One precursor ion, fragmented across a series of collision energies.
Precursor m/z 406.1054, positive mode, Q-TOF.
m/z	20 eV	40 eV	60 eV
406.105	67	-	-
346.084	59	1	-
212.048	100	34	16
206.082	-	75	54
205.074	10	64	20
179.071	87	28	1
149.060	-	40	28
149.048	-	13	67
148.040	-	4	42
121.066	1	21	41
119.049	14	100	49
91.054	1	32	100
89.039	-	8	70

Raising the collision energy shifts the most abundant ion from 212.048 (C10H11ClNO2+) to 91.054 (C7H7+).
Question: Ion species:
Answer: [M+H]+
Question: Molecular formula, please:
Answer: C20H20ClNO6
Question: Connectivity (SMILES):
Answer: COC(=O)Cc1ccc(OCC(=O)Nc2cc3c(cc2Cl)OCCCO3)cc1
